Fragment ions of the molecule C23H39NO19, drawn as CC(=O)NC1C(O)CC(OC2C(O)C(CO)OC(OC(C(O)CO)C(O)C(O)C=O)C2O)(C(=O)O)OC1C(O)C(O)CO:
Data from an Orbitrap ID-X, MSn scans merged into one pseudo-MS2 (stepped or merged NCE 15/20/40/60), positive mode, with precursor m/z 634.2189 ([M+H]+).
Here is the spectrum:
w (up to 5%): [43.0178 [C2H3O+],61.0282 [C2H5O2+],67.0540,96.0442 [C5H6NO+],150.0547 [C8H8NO2+],196.0603 [C9H10NO4+],214.0709 [C9H12NO5+]]
m (5 to 30%): [60.0442 [C2H6NO+],65.0385,85.0282 [C4H5O2+],145.0494 [C6H9O4+],151.0387,163.0600 [C6H11O5+],167.0338 [C8H7O4+],179.0338,197.0442 [C9H9O5+],325.1126 [C12H21O10+]]
s (over 30%): [121.0281,274.0923 [C11H16NO7+],292.1029 [C11H18NO8+]]
